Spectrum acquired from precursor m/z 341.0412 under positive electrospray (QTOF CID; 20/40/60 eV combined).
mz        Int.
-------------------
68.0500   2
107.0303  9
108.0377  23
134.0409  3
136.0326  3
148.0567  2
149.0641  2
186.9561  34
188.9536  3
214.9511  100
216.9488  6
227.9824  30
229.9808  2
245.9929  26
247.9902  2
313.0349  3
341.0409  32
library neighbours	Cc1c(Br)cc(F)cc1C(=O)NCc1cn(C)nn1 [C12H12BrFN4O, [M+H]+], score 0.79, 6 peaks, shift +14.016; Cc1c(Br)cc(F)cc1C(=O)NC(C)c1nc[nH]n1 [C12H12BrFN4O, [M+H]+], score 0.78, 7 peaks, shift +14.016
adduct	[M+H]+
neutral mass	340.0335
formula	C13H14BrFN4O
fragments	245.9929 C9H10BrFNO+, 227.9824 C9H8BrFN+, 214.9511 C8H5BrFO+, 186.9561 C7H5BrF+, 108.0377 C7H5F+, 107.0303 C7H4F+
smiles	c1cc(Br)c(C)c(C(=O)N(C)Cc2cn(C)nn2)c1F
